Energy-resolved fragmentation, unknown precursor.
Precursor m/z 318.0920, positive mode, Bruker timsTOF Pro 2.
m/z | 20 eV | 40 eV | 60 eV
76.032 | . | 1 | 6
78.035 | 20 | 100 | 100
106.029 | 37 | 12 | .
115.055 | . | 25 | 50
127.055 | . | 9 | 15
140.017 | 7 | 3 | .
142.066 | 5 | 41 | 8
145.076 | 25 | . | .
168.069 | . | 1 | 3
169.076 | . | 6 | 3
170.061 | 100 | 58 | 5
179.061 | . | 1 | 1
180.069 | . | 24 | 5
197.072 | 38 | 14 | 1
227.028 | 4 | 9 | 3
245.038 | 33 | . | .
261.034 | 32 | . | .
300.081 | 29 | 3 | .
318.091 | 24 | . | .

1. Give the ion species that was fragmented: [M+H]+
2. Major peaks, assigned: 300.081 C15H14N3O2S+, 261.034 C12H9N2O3S+, 245.038 C12H9N2O2S+, 197.072 C12H9N2O+, 106.029 C6H4NO+, 78.035 C5H4N+
3. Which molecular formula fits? C15H15N3O3S
4. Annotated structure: c1cc(NC(=O)c2ccccn2)cc(S(=O)(=O)NC2CC2)c1
